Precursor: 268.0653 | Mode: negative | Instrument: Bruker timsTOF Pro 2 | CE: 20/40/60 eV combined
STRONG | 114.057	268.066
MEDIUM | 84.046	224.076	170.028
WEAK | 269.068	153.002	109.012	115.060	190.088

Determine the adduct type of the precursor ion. [M-H]-. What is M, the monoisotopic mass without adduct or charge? 269.0722. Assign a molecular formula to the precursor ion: C12H14NO4S-. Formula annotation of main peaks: 224.076 C11H14NO2S-, 114.057 C5H8NO2-, 84.046 C4H6NO-. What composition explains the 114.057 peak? C5H8NO2-. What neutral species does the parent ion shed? CO2 (carbon dioxide) to 224.076. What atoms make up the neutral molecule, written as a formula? C12H15NO4S. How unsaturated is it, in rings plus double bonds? 6. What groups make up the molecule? carboxylic acid, amide, thiophene. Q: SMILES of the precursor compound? O=C(O)CC(NC(=O)C1CCOC1)c1cccs1.
